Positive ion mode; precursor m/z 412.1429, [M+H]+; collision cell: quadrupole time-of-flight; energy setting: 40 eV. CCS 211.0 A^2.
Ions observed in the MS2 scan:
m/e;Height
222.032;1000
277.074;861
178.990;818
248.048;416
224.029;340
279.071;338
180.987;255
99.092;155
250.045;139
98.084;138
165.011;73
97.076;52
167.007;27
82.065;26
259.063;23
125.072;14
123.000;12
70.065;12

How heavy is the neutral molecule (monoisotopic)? 411.1350. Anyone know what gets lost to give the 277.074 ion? C8H9NO. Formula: C22H22ClN3O3. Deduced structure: C1CN(CC(=O)Nc2ccc(C)cc2)CCN1C(=O)c1cc2cc(Cl)ccc2o1. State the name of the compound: 2-[4-(5-chloro-1-benzofuran-2-carbonyl)piperazin-1-yl]-N-(4-methylphenyl)acetamide.
